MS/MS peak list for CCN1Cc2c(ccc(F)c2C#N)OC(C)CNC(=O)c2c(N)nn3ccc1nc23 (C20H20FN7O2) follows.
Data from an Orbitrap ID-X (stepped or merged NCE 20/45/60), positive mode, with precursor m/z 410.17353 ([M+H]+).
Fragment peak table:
204.08834 100
410.17388 44 C20H21FN7O2+
222.09914 26
353.11571 12 C17H14FN6O2+
84.05550 12
112.08688 11
206.10390 8
149.08232 7
371.12628 7
176.09339 5
176.05661 4
177.10117 4
261.14607 3
150.03516 3
188.05550 3
206.06789 3
